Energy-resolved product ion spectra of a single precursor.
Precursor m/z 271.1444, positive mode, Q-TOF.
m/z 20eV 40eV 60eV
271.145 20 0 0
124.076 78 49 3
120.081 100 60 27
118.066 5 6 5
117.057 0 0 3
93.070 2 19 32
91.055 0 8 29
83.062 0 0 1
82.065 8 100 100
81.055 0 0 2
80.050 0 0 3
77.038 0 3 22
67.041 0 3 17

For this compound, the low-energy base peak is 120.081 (C8H10N+) and the high-energy base peak is 82.065 (C5H8N+).
Adduct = [M+H-H2O]+
Fragments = 124.076 C7H10NO+; 120.081 C8H10N+; 93.070 C7H9+; 91.055 C7H7+; 82.065 C5H8N+; 77.038 C6H5+; 67.041 C4H5N+
Formula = C16H20N2O3
Smiles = Cc1noc(C)c1C(C)C(=O)NCc1ccccc1CO
